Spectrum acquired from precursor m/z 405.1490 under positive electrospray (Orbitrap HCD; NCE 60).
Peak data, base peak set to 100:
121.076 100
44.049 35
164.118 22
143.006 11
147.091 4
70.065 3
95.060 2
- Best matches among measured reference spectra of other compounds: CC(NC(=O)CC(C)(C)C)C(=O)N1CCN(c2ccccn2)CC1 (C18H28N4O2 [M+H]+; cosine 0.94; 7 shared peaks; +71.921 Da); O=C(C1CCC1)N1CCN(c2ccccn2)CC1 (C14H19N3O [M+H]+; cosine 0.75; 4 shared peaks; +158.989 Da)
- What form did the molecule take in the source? [M+H]+
- Exact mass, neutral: 404.1415
- Top-ranked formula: C20H22ClFN4O2
- Assign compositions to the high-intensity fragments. 164.118 C9H14N3+, 147.091 C9H11N2+, 143.006 C7H5ClF+, 121.076 C7H9N2+, 70.065 C4H8N+, 44.049 C2H6N+
- Record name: 2-(2-CHLORO-6-FLUOROPHENYL)-N-{1-OXO-1-[4-(PYRIDIN-2-YL)PIPERAZIN-1-YL]PROPAN-2-YL}ACETAMIDE
- Translate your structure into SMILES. CC(NC(=O)Cc1c(F)cccc1Cl)C(=O)N1CCN(c2ccccn2)CC1
